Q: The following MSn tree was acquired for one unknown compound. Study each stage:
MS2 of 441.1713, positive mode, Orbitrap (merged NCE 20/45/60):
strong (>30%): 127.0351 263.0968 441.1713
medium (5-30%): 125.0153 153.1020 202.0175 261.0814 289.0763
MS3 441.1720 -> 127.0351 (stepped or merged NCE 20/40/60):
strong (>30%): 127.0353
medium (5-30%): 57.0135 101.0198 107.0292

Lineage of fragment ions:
C21H24F2N4NaO3+ -(C14H19N4NaO3)-> C7H5F2+
Adduct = [M+Na]+
Formula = C21H24F2N4O3
Smiles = c12c(CNC(=O)NC3CCCN(Cc4ccc(F)cc4F)C3=O)noc1CCCC2
